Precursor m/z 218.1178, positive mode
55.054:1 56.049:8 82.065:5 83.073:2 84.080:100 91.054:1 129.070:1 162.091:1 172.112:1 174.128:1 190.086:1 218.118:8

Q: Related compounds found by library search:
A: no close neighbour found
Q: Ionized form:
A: [M+H]+
Q: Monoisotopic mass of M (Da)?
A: 217.1103
Q: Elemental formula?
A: C13H15NO2
Q: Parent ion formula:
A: C13H16NO2+
Q: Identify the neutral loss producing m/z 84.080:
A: C8H6O2
Q: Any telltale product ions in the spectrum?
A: 84.080 = tetrahydropyridinium (piperidine type)
Q: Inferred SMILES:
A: O=C1C=C2C=CC3CC2(O1)C1CCCCN31
Q: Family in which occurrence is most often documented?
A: Phyllanthaceae
Q: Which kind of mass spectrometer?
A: Orbitrap ID-X
Q: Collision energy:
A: 45% (normalized)
